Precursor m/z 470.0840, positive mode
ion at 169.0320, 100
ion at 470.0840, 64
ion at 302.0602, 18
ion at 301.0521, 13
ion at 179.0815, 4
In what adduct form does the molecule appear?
[M+H]+
Determine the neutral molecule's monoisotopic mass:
469.0766
Candidate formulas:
C22H19N3O5S2 (+0.2 ppm), C30H15NO3S (-1.2 ppm), C18H20Cl2F3N3O4 (-3.4 ppm); 190 CHNOPSFCl formulas within 5 ppm
Formula:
C22H19N3O5S2
Lost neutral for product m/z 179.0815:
C13H9NO3S2
Can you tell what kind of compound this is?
Organoheterocyclic compounds / Benzimidazoles
Enter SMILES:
c1(OC)cc2c(cc1OC)ncn2-c1cc(OCc2ccccc2S(C)(=O)=O)c(C#N)s1
Which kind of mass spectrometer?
Orbitrap ID-X
Which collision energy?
NCE 20%
